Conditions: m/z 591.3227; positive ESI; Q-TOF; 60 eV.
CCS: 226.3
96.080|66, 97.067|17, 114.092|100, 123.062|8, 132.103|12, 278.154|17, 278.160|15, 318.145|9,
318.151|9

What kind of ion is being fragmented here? [2M+H]+
State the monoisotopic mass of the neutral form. 295.1584
Which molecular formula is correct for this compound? C16H22FNO3
Give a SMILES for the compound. CC(CC(=O)N1CCCC(O)(CO)C1)c1ccc(F)cc1
